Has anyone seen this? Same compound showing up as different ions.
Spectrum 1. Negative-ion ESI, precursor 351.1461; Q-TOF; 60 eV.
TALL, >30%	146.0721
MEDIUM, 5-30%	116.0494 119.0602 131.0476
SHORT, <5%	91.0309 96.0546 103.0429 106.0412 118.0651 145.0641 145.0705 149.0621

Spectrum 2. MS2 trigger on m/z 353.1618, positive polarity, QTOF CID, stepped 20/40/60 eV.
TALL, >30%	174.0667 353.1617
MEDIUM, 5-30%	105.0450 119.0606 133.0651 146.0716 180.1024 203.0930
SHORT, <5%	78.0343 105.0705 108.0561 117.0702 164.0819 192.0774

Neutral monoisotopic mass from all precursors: 352.1534 from 351.1461 as [M-H]-, 352.1545 from 353.1618 as [M+H]+.
1. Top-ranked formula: C19H20N4O3
2. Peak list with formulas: from the [M+H]+ precursor, 203.0930 C10H11N4O+; 180.1024 C10H14NO2+; 174.0667 C9H8N3O+; 146.0716 C8H8N3+; 133.0651 C9H9O+
3. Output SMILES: Cc1cc2ncc(C(=O)NCC(Cc3ccccc3)C(=O)O)c(C)n2n1
